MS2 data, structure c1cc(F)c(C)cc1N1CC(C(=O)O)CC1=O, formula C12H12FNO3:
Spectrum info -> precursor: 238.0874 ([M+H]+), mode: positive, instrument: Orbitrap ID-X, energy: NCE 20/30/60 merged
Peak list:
- >30%: 138.0710	238.0874
- 5-30%: 109.0444	110.0522	111.0600	192.0818
- <5%: 91.0539	136.0553
